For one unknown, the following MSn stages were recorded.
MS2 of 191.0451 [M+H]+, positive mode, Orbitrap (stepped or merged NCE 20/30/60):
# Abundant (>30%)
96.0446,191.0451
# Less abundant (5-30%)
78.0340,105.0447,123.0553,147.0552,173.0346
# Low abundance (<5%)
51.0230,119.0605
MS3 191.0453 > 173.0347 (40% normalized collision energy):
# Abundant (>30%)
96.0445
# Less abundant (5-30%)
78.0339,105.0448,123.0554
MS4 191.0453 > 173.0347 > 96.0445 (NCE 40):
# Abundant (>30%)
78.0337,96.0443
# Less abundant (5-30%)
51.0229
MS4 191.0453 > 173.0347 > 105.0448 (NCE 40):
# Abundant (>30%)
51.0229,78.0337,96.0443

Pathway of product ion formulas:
C9H7N2O3+ -(H2O)-> C9H5N2O2+
Formula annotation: C9H6N2O3. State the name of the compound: 4-Oxo-4H-pyrido[1,2-a]pyrimidine-3-carboxylic acid. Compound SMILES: O=C(O)c1cnc2ccccn2c1=O.
